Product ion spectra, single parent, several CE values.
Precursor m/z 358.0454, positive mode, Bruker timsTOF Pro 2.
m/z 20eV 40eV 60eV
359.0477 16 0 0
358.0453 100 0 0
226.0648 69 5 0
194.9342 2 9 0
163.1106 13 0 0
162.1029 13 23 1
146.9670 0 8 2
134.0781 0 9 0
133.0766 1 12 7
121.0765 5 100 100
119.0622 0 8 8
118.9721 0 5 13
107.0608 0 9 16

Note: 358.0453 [C14H17ClN3O2S2+] is the top peak at low CE, replaced by 121.0765 [C7H9N2+] once the energy is high.
- Fragmented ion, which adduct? [M+H]+
- Peak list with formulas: 226.0648 C9H12N3O2S+, 162.1029 C9H12N3+, 133.0766 C8H9N2+, 121.0765 C7H9N2+, 118.9721 C4H4ClS+, 107.0608 C6H7N2+
- Molecular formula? C14H16ClN3O2S2
- SMILES: Cc1cc(S(=O)(=O)N2CCC(c3ccncn3)CC2)sc1Cl
